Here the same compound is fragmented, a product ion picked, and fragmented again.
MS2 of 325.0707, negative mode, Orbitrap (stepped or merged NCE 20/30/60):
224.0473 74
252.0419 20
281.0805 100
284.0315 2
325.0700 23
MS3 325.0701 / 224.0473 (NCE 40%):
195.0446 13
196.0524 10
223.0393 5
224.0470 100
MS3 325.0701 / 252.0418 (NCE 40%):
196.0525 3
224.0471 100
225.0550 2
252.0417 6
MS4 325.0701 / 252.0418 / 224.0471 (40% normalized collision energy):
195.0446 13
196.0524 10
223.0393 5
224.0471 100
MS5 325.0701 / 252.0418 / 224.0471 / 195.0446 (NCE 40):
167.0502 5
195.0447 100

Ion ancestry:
C18H13O6-, minus C4H5O3 gives C14H8O3-
C18H13O6-, minus C3H5O2 gives C15H8O4-, minus CO gives C14H8O3-, minus CHO gives C13H7O2-
Question: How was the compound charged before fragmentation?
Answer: [M-H]-
Question: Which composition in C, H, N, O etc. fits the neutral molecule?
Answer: C18H14O6
Question: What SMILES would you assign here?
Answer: CCCc1c(C(=O)O)cc2c(c1O)C(=O)c1c(O)cccc1C2=O
